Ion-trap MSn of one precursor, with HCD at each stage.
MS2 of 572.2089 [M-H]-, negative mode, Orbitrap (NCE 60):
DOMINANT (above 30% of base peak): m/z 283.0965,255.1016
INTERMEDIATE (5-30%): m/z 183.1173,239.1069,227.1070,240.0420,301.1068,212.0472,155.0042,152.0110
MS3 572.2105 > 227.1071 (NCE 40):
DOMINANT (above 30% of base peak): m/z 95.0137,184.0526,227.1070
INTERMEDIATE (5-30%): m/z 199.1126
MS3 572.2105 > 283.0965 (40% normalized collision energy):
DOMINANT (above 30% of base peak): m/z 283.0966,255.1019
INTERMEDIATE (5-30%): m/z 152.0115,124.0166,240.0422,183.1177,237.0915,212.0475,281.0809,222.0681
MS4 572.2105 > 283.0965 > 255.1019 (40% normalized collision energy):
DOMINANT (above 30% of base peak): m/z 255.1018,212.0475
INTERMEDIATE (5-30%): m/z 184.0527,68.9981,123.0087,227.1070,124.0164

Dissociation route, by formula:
C33H34NO6S- -(C18H19NO4S)-> C15H15O2-
C33H34NO6S- -(C16H19NO2S)-> C17H15O4- -(CO)-> C16H15O3-
Assigned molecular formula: C33H35NO6S. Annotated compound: TW-37. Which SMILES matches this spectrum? CC(C)c1ccccc1Cc1cc(C(=O)Nc2ccc(S(=O)(=O)c3ccccc3C(C)(C)C)cc2)c(O)c(O)c1O.
